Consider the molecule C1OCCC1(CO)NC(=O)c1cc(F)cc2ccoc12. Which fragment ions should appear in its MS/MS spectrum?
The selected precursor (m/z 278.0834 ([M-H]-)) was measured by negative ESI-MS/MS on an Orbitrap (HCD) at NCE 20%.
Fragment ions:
```
41.998; 0.09 = CNO-
135.025; 0.07 = C8H4FO-
142.051; 0.31 = C6H8NO3-
218.062; 0.03 = C12H9FNO2-
248.072; 0.08 = C13H11FNO3-
258.077; 0.04 = C14H12NO4-
278.083; 1.00 = C14H13FNO4-
```
